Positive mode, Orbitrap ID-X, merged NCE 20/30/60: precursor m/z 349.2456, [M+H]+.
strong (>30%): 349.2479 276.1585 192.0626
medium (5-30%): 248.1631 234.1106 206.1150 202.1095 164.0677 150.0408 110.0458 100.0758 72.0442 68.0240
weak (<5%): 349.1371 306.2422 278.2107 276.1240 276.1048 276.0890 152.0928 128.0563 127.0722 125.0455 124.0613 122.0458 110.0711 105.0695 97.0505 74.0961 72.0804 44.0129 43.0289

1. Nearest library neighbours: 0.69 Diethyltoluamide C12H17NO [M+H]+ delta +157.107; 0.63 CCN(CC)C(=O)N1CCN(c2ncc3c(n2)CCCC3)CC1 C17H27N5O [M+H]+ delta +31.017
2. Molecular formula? C16H28N8O
3. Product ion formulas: 234.1106 C9H12N7O+; 206.1150 C8H12N7+; 202.1095 C10H12N5+; 152.0928 C6H10N5+; 100.0758 C5H10NO+; 72.0442 C3H6NO+
4. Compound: 2-[[4,6-bis(isopropylamino)-1,3,5-triazin-2-yl](cyano)amino]-N,N-diethylacetamide
5. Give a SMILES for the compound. CCN(CC)C(=O)CN(C#N)c1nc(NC(C)C)nc(NC(C)C)n1
